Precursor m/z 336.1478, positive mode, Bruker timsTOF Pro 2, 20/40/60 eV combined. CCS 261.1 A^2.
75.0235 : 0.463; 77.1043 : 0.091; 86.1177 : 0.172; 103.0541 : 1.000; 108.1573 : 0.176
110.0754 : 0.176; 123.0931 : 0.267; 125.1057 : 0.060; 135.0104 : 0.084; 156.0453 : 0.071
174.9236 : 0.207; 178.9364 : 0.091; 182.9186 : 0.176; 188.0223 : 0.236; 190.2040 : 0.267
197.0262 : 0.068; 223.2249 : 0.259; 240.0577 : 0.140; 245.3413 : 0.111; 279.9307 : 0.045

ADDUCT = [M+H]+
FORMULA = C17H22ClN3O2
FRAGMENTS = 156.0453 C10H6NO+; 110.0754 C7H10O+; 103.0541 C8H7+; 75.0235 C6H3+
NAME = N-[1-(2-chlorophenyl)ethyl]-2-(5-methyl-1,3,4-oxadiazol-2-yl)-N-(2-methylpropyl)acetamide
SMILES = Cc1nnc(CC(=O)N(CC(C)C)C(C)c2ccccc2Cl)o1
